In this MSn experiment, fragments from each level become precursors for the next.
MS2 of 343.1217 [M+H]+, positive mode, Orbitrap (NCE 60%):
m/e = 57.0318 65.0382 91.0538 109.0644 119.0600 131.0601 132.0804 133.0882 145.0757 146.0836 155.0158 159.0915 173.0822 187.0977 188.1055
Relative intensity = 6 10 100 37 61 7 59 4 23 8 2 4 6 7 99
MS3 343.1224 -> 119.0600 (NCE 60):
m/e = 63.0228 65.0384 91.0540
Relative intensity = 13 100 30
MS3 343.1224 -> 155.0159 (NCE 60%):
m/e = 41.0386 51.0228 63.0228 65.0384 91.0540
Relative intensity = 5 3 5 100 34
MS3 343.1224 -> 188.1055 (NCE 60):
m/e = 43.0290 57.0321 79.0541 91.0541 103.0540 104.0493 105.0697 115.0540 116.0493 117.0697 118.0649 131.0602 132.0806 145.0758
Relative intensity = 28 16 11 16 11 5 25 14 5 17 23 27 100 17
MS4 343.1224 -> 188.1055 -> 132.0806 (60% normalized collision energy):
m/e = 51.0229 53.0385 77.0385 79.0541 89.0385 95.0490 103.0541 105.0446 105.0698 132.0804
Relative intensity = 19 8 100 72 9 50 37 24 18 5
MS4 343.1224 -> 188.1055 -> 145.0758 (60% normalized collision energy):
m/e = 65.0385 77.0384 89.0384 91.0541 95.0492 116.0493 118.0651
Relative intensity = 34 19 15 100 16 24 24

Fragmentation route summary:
C17H19N4O2S+ -(C10H12N4)-> C7H7O2S+
C17H19N4O2S+ -(C7H7O2S)-> C10H12N4+ -(CH3N2)-> C9H9N2+
formula	C17H18N4O2S
smiles	Cc1ccc(S(=O)(=O)n2nc(-c3ccc(C)c(C)c3)nc2N)cc1
name	3-(3,4-DIMETHYLPHENYL)-1-(4-METHYLBENZENESULFONYL)-1H-1,2,4-TRIAZOL-5-AMINE
